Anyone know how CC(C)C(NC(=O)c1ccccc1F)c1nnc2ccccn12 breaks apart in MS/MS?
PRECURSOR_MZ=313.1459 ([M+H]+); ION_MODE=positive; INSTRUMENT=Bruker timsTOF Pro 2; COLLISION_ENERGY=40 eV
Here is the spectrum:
major, > 30 %: 120.056; 123.024
moderate, 5–30 %: 93.045; 174.103
minor, ≤ 5 %: 78.034; 95.029; 147.067; 194.098
CCS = 173.1
